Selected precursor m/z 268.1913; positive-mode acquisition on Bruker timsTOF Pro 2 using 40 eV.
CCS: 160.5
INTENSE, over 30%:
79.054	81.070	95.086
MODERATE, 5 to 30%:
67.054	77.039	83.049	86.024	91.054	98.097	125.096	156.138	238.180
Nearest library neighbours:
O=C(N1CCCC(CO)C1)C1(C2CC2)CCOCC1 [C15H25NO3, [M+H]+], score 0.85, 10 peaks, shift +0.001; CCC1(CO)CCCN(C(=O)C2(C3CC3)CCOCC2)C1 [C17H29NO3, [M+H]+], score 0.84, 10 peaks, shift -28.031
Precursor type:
[M+H]+
Mass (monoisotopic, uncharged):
267.1834
Predicted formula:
C15H25NO3
Key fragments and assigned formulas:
238.180 C14H24NO2+; 98.097 C6H12N+; 95.086 C7H11+; 91.054 C7H7+; 81.070 C6H9+; 79.054 C6H7+; 77.039 C6H5+; 67.054 C5H7+
Q: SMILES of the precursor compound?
CC1(C)CN(C(=O)C2(C3CC3)CCOCC2)CC1O
What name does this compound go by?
1-(4-cyclopropyloxane-4-carbonyl)-4,4-dimethylpyrrolidin-3-ol
